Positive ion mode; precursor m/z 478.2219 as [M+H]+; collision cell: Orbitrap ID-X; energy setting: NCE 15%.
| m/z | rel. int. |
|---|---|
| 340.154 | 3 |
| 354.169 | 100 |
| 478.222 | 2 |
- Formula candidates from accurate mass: C16H31F4N7O3S (+0.2 ppm), C19H41FNO5PS2 (-0.3 ppm), C28H31NO6 (-1.1 ppm), C21H36NO9P (+3.9 ppm); 97 CHNOPSFCl formulas within 5 ppm
- Predicted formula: C28H31NO6
- In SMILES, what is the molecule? COc1ccc(C2C(C(=O)OCCOc3ccccc3)=C(C)NC3=C2C(=O)CC(C)(C)C3)cc1O
